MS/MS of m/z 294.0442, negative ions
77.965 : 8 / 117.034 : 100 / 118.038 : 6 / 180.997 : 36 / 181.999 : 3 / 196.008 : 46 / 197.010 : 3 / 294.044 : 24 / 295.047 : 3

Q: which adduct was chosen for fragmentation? [M-H]-. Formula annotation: C13H13NO5S. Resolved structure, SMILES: c12ccccc1oc(S(=O)(=O)NC(C(=O)O)C1CC1)c2. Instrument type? Bruker timsTOF Pro 2. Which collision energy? 20/40/60 eV combined. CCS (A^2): 163.5.
